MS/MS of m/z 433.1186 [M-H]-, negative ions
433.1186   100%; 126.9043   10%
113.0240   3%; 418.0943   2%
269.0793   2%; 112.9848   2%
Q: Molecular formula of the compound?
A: C19H22N4O6S
Q: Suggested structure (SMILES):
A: COc1ccc(-c2c(C)nn3c2NC(=O)CCC3=O)cc1S(=O)(=O)N1CCOCC1
Q: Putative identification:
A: 3-[4-METHOXY-3-(MORPHOLINE-4-SULFONYL)PHENYL]-2-METHYL-4H,5H,6H,7H,8H-PYRAZOLO[1,5-A][1,3]DIAZEPINE-5,8-DIONE
Q: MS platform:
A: Orbitrap ID-X
Q: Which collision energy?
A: NCE 20
